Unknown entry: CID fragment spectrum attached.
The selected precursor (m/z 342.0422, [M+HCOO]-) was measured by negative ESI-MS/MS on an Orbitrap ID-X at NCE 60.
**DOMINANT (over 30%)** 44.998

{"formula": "C13H13Cl2N3O", "smiles": "OC1(Cc2cn(-c3ccc(Cl)c(Cl)c3)nn2)CCC1"}
